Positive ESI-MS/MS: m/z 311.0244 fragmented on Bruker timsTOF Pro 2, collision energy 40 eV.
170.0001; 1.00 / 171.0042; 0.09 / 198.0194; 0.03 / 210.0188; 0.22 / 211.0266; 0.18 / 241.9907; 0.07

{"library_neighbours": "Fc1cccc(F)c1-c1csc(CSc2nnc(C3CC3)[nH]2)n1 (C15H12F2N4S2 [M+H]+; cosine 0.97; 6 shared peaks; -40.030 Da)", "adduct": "[M+H]+", "neutral_mass": "310.0158", "formula": "C12H8F2N4S2", "fragments": "241.9907 C10H6F2NS2+, 211.0266 C10H7F2NS+, 210.0188 C10H6F2NS+", "smiles": "Fc1cccc(F)c1-c1csc(CSc2nnc[nH]2)n1"}
